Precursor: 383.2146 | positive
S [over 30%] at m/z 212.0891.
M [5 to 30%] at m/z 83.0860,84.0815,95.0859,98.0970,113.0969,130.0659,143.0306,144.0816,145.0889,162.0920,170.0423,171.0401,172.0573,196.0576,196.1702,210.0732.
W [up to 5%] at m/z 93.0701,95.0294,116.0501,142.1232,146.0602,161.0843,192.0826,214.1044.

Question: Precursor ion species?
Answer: [M+H]+
Question: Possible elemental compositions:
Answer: C20H28F2N2O3 (+1.4 ppm), C22H35ClOS (-6.3 ppm), C17H32F2N2O3S (-7.4 ppm), C18H36ClO4P (+8.8 ppm), C15H27ClN10 (-9.3 ppm); 55 CHNOPSFCl formulas within 10 ppm
Question: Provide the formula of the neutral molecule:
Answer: C20H28F2N2O3
Question: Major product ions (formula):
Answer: 212.0891 C11H12F2NO+; 196.1702 C12H22NO+; 170.0423 C8H6F2NO+; 113.0969 C7H13O+; 84.0815 C5H10N+
Question: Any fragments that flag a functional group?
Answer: 84.0815 = tetrahydropyridinium (piperidine type)
Question: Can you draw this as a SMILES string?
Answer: N1(c2ccc(OC(F)F)cc2)CCCC(N(C)CCC2CCOCC2)C1=O
Question: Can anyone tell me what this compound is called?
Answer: 1-[4-(difluoromethoxy)phenyl]-3-{methyl[2-(oxan-4-yl)ethyl]amino}piperidin-2-one
Question: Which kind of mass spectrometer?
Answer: Bruker timsTOF Pro 2
Question: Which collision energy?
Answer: 60 eV
Question: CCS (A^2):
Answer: 197.8
